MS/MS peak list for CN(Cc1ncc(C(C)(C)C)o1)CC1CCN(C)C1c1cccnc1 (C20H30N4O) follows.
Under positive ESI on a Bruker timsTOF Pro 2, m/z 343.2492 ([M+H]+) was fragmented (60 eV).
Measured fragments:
79.055 [16];
80.050 [10];
81.058 [18];
94.066 [29];
96.081 [100];
117.058 [24];
130.066 [23];
138.092 [20]
